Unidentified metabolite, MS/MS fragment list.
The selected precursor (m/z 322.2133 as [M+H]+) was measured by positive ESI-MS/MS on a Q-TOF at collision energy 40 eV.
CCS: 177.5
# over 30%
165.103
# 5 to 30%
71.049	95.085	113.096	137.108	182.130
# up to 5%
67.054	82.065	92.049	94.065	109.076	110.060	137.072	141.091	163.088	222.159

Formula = C17H27N3O3
Rdbe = 6
Groups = amide
Smiles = CCc1n[nH]c(=O)c(CNC(=O)C2CCCOC2CC)c1CC
Name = N-[(5,6-diethyl-3-oxo-2,3-dihydropyridazin-4-yl)methyl]-2-ethyloxane-3-carboxamide
